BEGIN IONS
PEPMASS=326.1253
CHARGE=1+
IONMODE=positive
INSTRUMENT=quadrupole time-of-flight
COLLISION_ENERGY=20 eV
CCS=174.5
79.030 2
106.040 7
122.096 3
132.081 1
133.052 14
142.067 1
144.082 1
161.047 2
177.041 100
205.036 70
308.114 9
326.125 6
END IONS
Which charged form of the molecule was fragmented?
[M+H]+
Provide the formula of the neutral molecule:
C16H15N5O3
Main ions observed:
205.036 C8H5N4O3+, 177.041 C7H5N4O2+, 133.052 C6H5N4+
What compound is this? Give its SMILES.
Cc1cccc(NC(=O)Cn2c(-c3ncccn3)noc2=O)c1C
What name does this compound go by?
N-(2,3-dimethylphenyl)-2-[5-oxo-3-(pyrimidin-2-yl)-4,5-dihydro-1,2,4-oxadiazol-4-yl]acetamide
